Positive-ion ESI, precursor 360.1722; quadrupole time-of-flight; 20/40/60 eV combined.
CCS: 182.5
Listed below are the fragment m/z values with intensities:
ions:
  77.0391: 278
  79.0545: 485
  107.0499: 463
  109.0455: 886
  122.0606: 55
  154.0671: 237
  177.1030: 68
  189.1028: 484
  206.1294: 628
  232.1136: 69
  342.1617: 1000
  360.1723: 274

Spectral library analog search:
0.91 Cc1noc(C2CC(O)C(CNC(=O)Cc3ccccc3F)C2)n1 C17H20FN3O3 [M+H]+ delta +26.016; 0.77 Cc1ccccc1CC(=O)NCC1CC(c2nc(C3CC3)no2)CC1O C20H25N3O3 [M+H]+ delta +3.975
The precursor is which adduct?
[M+H]+
Possible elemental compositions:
C19H22FN3O3 (+1.1 ppm), C16H27Cl2N5 (+1.6 ppm), C14H31ClFN3S2 (+4.8 ppm), C12H19F2N9O2 (+5.4 ppm), C11H27ClFN7OS (-5.9 ppm); 65 CHNOPSFCl formulas within 10 ppm
What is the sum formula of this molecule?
C19H22FN3O3
Neutral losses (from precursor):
H2O (water) to 342.1617
Any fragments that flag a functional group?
109.0455 = fluorobenzyl, 77.0391 = phenyl
Compound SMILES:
O=C(Cc1ccccc1F)NCC1CC(c2nc(C3CC3)no2)CC1O
